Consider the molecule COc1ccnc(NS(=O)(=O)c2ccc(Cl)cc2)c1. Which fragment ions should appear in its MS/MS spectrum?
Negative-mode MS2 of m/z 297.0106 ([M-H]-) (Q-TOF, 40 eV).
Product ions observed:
> 30 %: m/z 107.026 123.056 201.023 217.018
5–30 %: m/z 65.999 74.004 108.033 121.040 126.011 190.006 233.049 280.981
Collision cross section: 164.3
